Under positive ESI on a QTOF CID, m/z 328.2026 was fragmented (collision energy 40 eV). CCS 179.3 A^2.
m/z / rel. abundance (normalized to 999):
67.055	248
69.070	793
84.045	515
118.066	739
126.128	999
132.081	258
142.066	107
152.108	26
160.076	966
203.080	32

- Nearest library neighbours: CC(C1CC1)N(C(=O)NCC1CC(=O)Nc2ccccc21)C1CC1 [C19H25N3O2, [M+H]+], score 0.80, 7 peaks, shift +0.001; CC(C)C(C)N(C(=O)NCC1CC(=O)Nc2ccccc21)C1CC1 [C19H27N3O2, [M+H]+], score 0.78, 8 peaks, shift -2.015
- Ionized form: [M+H]+
- Theoretical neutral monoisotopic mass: 327.1947
- Molecular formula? C19H25N3O2
- Peak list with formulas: 160.076 C10H10NO+; 126.128 C8H16N+; 118.066 C8H8N+; 84.045 C4H6NO+; 69.070 C5H9+
- IHD? 9
- Connectivity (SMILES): C1CCCC1N(C(=O)NCC1CC(=O)Nc2ccccc21)C1CC1
